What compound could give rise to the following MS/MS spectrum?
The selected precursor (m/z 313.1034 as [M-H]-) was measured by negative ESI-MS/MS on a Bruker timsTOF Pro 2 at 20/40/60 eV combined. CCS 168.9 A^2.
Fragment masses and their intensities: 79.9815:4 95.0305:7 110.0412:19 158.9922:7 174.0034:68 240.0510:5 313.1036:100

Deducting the [M-H]- adduct from the precursor gives 313.1034 + 1.0073 = 314.1107 Da.
Within 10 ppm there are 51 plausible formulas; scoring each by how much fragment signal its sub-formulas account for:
C11H20F2N2O4S -1.6 ppm, 100%
C14H19FN2O3S +2.0 ppm, 100%
C9H20ClFN6OS +4.7 ppm, 100%
Equally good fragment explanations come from C14H19FN2O3S and C11H20F2N2O4S. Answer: C14H19FN2O3S, with +2.0 ppm error and RDBE 6.
Given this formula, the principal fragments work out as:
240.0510 C11H11FNO2S-, loss of C3H7NO
174.0034 C6H5FNO2S-, loss of C8H13NO
158.9922 C6H4FO2S-, loss of C8H14N2O
95.0305 C6H4F-, loss of C8H14N2O3S
79.9815 H2NO2S-, loss of C14H16FNO
Candidate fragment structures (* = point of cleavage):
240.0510 *C1(NS(=O)(=O)c2ccc(F)cc2)CCCC1
174.0034 *NS(=O)(=O)c1ccc(F)cc1
158.9922 *S(=O)(=O)c1ccc(F)cc1
95.0305 *c1ccc(F)cc1
The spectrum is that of N-ethyl-1-(4-fluorobenzenesulfonamido)cyclopentane-1-carboxamide, C14H19FN2O3S, SMILES c1cc(S(=O)(=O)NC2(C(=O)NCC)CCCC2)ccc1F.
Be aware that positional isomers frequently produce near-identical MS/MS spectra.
